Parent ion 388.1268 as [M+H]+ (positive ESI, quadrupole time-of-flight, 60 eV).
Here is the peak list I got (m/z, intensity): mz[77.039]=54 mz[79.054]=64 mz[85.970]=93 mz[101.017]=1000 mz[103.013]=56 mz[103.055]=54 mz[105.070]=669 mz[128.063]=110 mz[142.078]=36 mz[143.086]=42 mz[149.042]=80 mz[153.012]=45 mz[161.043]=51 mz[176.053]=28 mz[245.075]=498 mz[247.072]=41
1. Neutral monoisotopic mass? 387.1188
2. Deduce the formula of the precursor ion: C18H22N5OS2+
3. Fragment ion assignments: 245.075 C13H13N2OS+, 105.070 C8H9+, 101.017 C3H5N2S+, 79.054 C6H7+, 77.039 C6H5+
4. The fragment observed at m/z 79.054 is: C6H7+
5. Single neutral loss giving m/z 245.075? C5H9N3S
6. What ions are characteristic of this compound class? 77.039 = phenyl
7. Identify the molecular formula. C18H21N5OS2
8. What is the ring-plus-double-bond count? 11
9. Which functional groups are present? urea, benzene ring, thiazole
10. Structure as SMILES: Cc1cccc(Cc2sc(NC(=O)N(C)Cc3nnc(C)s3)nc2C)c1
